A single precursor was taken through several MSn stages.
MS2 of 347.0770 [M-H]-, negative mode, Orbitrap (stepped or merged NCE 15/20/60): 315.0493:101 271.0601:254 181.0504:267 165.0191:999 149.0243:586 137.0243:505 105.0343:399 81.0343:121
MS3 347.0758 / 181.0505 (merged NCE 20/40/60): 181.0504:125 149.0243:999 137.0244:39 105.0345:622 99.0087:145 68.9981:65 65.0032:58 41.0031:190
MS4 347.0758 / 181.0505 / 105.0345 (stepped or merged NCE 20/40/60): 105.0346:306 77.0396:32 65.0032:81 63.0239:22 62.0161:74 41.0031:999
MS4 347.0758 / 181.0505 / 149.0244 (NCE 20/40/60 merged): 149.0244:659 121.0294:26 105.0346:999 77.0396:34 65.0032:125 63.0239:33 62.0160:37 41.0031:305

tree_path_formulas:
C17H15O8-, minus C8H6O4 gives C9H9O4-, minus C2H4O3 gives C7H5O-
C17H15O8-, minus C8H6O4 gives C9H9O4-, minus CH4O gives C8H5O3-
Formula	C17H16O8
Smiles	COC(=O)c1c(O)cc(C)cc1Oc1c(OC)cc(O)cc1C(=O)O
